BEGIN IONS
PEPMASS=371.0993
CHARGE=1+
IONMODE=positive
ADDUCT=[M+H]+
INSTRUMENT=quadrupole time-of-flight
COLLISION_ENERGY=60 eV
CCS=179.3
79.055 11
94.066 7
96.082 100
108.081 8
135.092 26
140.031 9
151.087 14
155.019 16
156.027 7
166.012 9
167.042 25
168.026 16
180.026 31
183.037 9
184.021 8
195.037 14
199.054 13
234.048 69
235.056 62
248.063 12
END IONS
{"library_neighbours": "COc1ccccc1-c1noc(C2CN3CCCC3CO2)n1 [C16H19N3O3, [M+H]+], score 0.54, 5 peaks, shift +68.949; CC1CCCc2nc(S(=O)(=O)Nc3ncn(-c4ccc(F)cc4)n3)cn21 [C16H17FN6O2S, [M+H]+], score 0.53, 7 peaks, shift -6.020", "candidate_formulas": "C18H18N4OS2 (-0.5 ppm), C11H20Cl2N6O4 (-0.8 ppm), C15H16F2N4O3S (+2.4 ppm); 147 CHNOPSFCl formulas within 10 ppm", "formula": "C15H16F2N4O3S", "fragments": "140.031 C7H4F2N+", "groups": "amide, aniline nitrogen, sulfonamide, benzene ring, imidazole, aryl fluoride", "smiles": "CC1CCCc2nc(S(=O)(=O)Nc3cc(F)c(F)cc3C(N)=O)cn21"}
